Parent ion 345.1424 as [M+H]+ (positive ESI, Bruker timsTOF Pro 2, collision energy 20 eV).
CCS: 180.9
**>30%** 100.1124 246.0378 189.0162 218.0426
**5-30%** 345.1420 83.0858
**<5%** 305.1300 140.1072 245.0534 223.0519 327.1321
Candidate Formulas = C16H19F3N2O3 (+1.0 ppm), C12H26FN2O4PS (+4.7 ppm), C16H22F2N2O2S (-5.5 ppm); 70 CHNOPSFCl formulas within 10 ppm
Formula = C16H19F3N2O3
Precursor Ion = C16H20F3N2O3+
Groups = amide, benzene ring, aryl fluoride
Smiles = O=C(CNC(=O)c1ccc(F)cc1OC(F)F)NC1CCCCC1
Name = N-cyclohexyl-2-{[2-(difluoromethoxy)-4-fluorophenyl]formamido}acetamide
